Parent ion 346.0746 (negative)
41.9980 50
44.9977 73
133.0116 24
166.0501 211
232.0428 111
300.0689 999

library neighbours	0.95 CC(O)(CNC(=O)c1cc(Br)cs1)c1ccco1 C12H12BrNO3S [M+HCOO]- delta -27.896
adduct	[M+HCOO]-
formula	C16H15NO3S
fragments	300.0689 C16H14NO3S-, 232.0428 C12H10NO2S-, 166.0501 C8H8NO3-, 41.9980 CNO-
smiles	CC(O)(CNC(=O)c1cc2ccccc2s1)c1ccco1
name	N-[2-(furan-2-yl)-2-hydroxypropyl]-1-benzothiophene-2-carboxamide
instrument	Orbitrap ID-X
collision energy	20% (normalized)
